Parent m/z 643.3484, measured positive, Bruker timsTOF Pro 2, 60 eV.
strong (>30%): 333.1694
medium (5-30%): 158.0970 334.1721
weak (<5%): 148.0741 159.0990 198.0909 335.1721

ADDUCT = [2M+Na]+
NEUTRAL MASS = 310.1794
FORMULA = C18H22N4O
SMILES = CC(C)(NC(=O)C1C2CCCC21)c1cn(-c2ccccc2)nn1
